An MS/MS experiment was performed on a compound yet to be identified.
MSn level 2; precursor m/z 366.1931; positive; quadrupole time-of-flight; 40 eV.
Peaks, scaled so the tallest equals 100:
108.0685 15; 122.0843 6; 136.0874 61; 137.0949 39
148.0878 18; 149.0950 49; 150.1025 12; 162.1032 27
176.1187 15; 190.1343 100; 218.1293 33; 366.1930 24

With [M+H]+ as the ion type, we get M = 366.1931 - 1.0073 = 365.1858.
Elemental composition C20H23N5O2 (+1.8 ppm, RDBE 12), picked from 41 formulas within 10 ppm.
Product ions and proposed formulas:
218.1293 C12H16N3O+, loss of C8H8N2O
190.1343 C11H16N3+, loss of C9H8N2O2
176.1187 C10H14N3+, loss of C10H10N2O2
162.1032 C9H12N3+, loss of C11H12N2O2
150.1025 C8H12N3+, loss of C12H12N2O2
148.0878 C8H10N3+, loss of C12H14N2O2
136.0874 C7H10N3+, loss of C13H14N2O2
122.0843 C7H10N2+, loss of C13H14N3O2
108.0685 C6H8N2+, loss of C14H16N3O2
Substructure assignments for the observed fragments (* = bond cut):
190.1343 *C1CCN(c2cc(C)nc(C)n2)CC1
108.0685 *c1cc(C)nc(C)n1
What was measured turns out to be COc1ccccc1-c1noc(C2CCN(c3cc(C)nc(C)n3)CC2)n1, i.e. C20H23N5O2.
